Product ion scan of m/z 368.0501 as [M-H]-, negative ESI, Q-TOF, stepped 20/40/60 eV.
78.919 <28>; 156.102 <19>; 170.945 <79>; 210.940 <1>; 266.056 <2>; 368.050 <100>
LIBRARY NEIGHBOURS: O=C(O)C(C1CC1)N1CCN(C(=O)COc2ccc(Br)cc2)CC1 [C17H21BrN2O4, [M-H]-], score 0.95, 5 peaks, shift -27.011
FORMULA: C16H20BrNO4
FRAGMENTS: 170.945 C6H4BrO-, 156.102 C8H14NO2-, 78.919 Br-
DIAGNOSTIC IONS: 78.919 = bromide
SMILES: O=C(O)CCC1CCCN(C(=O)COc2ccc(Br)cc2)C1
